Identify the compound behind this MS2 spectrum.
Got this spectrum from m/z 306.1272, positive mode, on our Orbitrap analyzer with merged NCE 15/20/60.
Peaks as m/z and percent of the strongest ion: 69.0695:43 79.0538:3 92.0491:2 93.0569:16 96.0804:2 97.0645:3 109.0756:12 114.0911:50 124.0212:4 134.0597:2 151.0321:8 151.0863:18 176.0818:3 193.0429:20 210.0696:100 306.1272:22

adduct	[M+H]+
neutral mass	305.1198
precursor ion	C15H20N3O2S+
fragments	210.0696 C9H12N3OS+, 114.0911 C6H12NO+, 69.0695 C5H9+
formula	C15H19N3O2S
rdbe	8
groups	amide, aniline nitrogen, benzene ring
smiles	CC(=O)Nc1ccc(NC(=S)NC(=O)C2CCCC2)cc1
